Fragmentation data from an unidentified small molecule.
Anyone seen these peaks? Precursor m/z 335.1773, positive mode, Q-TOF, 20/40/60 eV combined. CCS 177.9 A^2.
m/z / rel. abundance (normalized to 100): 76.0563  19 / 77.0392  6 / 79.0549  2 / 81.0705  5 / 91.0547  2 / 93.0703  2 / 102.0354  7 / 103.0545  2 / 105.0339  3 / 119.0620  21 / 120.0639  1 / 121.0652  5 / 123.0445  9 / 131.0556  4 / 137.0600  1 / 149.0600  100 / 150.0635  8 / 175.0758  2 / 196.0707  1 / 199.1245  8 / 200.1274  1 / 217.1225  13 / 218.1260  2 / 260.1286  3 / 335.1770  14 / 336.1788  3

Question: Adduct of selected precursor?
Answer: [M+H]+
Question: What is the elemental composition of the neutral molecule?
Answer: C18H23FN2O3
Question: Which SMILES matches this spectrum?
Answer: O=C(NCC1(c2ccc3c(c2)OCCO3)CCCC1)N1CC(F)C1
Question: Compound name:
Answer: N-{[1-(2,3-dihydro-1,4-benzodioxin-6-yl)cyclopentyl]methyl}-3-fluoroazetidine-1-carboxamide
